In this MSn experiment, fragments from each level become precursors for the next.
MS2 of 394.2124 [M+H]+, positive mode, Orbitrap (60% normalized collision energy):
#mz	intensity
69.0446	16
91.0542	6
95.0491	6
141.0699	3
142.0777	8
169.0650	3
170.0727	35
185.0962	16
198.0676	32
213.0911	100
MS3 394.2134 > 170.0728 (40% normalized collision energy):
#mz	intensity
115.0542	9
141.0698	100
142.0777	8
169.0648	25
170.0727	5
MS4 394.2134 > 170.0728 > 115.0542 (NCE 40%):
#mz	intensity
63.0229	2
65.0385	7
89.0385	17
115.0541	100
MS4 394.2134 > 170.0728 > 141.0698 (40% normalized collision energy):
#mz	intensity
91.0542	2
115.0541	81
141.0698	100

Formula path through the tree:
C23H28N3O3+ -(C11H18N3O2)-> C12H10O+ -(C3H3O)-> C9H7+
C23H28N3O3+ -(C11H18N3O2)-> C12H10O+ -(CHO)-> C11H9+
{"formula": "C23H27N3O3", "smiles": "COc1ccccc1Oc1ccc(CNC2CC(Cn3ccnc3)CC2O)cc1"}
